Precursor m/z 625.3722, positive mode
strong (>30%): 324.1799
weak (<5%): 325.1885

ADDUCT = [2M+Na]+
NEUTRAL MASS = 301.1903
FORMULA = C16H23N5O
PRECURSOR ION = C32H46N10NaO2+
INSTRUMENT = Bruker timsTOF Pro 2
COLLISION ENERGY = 20 eV
CCS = 251.8
